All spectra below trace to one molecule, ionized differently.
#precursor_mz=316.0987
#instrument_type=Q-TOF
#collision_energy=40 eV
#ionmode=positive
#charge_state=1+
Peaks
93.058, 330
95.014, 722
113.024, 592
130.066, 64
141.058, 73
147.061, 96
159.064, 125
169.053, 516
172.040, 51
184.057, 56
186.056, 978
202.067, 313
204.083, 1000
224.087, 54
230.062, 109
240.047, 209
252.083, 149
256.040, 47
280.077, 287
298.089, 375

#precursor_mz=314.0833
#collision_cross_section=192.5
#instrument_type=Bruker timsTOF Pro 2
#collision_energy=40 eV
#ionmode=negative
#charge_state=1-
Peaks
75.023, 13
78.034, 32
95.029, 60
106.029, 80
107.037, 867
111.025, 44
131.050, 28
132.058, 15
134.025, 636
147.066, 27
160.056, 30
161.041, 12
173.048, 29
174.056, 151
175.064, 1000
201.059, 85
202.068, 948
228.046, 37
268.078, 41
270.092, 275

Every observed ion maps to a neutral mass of 315.0914 from 316.0987 as [M+H]+, 315.0906 from 314.0833 as [M-H]-.
formula: C17H14FNO4
fragments: from the [M+H]+ precursor, 298.089 C17H13FNO3+, 280.077 C17H11FNO2+, 240.047 C14H7FNO2+, 204.083 C12H11FNO+, 202.067 C12H9FNO+
name: 1-{[4-(3-fluorophenoxy)phenyl]carbamoyl}cyclopropane-1-carboxylic acid
smiles: O=C(O)C1(C(=O)Nc2ccc(Oc3cccc(F)c3)cc2)CC1
